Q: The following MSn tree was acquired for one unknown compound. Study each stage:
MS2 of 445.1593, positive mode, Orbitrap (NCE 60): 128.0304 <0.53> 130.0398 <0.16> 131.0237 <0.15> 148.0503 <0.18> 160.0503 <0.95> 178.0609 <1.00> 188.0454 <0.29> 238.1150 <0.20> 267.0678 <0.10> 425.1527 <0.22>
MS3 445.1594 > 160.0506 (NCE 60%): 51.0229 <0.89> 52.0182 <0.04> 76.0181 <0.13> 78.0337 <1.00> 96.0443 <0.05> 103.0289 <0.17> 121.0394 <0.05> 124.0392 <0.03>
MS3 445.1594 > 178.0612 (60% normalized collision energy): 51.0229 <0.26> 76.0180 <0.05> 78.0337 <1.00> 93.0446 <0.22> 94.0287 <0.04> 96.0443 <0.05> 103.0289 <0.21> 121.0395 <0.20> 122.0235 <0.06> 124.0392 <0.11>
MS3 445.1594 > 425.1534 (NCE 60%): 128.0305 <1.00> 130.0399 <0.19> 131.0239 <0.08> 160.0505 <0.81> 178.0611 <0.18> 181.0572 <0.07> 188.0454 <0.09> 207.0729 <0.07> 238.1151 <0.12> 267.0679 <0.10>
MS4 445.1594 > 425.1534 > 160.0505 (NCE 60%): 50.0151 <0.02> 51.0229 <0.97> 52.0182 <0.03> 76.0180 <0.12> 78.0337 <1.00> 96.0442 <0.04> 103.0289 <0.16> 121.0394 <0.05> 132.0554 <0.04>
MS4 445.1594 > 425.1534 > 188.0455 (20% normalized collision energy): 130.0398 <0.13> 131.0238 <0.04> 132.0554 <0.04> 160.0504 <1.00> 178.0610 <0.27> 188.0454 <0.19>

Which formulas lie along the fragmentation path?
C21H20F3N6O2+ -(C13H14F3N3O)-> C8H6N3O+
C21H20F3N6O2+ -(FH)-> C21H19F2N6O2+ -(C13H13F2N3O)-> C8H6N3O+
C21H20F3N6O2+ -(FH)-> C21H19F2N6O2+ -(C12H13F2N3)-> C9H6N3O2+
{"adduct": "[M+H]+", "formula": "C21H19F3N6O2", "smiles": "O=C(Cn1cnc2ncccc2c1=O)N1CC2CN(c3ccc(C(F)(F)F)cn3)CC2C1"}
